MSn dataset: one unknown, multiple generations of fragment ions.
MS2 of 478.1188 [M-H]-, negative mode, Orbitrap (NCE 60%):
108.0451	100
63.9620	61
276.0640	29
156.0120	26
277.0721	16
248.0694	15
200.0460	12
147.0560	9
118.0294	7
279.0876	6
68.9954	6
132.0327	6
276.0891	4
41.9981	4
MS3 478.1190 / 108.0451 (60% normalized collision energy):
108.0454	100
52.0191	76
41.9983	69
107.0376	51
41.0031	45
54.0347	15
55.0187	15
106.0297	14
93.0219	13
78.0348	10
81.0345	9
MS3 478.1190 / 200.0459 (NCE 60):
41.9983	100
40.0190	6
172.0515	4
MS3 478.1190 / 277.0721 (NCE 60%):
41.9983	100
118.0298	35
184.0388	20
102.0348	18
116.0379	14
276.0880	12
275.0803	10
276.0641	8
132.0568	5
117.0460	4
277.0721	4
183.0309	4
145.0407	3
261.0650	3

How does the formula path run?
C23H20N5O5S-, minus C8H11NO3S gives C15H9N4O2-
formula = C23H21N5O5S
class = Pyrimidines and pyrimidine derivatives
smiles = COc1ccccc1Oc1c(NS(=O)(=O)c2ccc(C)cn2)nc(-c2ccncc2)nc1OC
name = Avosentan
